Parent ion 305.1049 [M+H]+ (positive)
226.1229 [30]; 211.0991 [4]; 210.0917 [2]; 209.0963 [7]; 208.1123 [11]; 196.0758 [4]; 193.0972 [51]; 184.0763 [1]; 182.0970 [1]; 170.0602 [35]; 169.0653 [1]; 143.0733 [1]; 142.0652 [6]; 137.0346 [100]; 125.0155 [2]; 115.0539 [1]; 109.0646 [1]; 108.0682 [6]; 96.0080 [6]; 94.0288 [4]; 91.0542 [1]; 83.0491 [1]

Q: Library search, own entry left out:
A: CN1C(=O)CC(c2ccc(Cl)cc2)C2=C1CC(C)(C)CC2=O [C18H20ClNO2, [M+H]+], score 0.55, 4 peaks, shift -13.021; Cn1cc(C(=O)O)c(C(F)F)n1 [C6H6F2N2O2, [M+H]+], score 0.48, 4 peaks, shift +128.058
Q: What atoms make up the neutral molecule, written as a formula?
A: C16H17ClN2O2
Q: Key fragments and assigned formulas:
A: 193.0972 C10H13N2O2+; 170.0602 C11H8NO+; 137.0346 C6H5N2O2+
Q: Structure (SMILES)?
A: C1C2=C(C(=O)CC1(C)C)C(c1ccccc1Cl)NC(=O)N2
Q: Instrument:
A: Orbitrap ID-X
Q: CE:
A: NCE 60
